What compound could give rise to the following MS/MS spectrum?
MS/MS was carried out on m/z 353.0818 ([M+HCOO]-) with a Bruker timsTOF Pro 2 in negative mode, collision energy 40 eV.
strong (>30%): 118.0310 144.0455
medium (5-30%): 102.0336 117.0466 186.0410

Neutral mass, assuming [M+HCOO]-: 353.0818 - 44.9982 = 308.0836 Da.
Elemental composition C14H16N2O4S (+1.7 ppm, RDBE 8), picked from 62 formulas within 10 ppm.
Interpretation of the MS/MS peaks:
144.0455 C9H6NO-, loss of C6H11NO5S
118.0310 C7H4NO-, loss of C8H13NO5S
102.0336 C7H4N-, loss of C8H13NO6S
Output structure CC(Oc1ccc(C#N)cc1)C(=O)N1CCS(=O)(=O)CC1, formula C14H16N2O4S.
